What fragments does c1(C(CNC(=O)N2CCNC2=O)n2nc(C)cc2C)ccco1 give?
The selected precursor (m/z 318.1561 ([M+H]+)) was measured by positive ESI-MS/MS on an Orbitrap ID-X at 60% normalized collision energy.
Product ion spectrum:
67.054 (0.16)[C5H7+]  70.028 (0.49)[C3H4NO+]  82.065 (0.23)[C5H8N+]  87.055 (1.00)[C3H7N2O+]  108.044 (0.60)[C6H6NO+]  110.060 (0.48)[C6H8NO+]  131.045 (0.16)  136.039 (0.67)[C7H6NO2+]
